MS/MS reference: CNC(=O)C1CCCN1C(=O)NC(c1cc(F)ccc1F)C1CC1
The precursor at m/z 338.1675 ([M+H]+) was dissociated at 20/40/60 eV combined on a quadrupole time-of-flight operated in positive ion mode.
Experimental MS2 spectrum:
ABUNDANT, >30%:
167.0671 [C10H9F2+]; 127.0358 [C7H5F2+]; 129.1027 [C6H13N2O+]
LESS ABUNDANT, 5-30%:
70.0657 [C4H8N+]; 147.0606 [C10H8F+]
LOW ABUNDANCE, <5%:
338.1688 [C17H22F2N3O2+]; 152.0437; 155.0822 [C7H11N2O2+]; 279.1314 [C15H17F2N2O+]; 146.0529; 113.0714 [C5H9N2O+]; 165.0516 [C10H7F2+]; 139.0358 [C8H5F2+]
CCS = 179.3
